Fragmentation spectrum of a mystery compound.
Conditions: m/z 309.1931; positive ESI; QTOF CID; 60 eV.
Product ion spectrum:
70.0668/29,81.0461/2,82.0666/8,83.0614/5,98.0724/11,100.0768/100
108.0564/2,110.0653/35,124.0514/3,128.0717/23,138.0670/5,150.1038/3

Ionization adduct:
[M+H]+
Determine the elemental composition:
C15H24N4O3
Canonical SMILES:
Cc1cc(NC(=O)CN2CCCC2C(=O)O)n(C(C)(C)C)n1
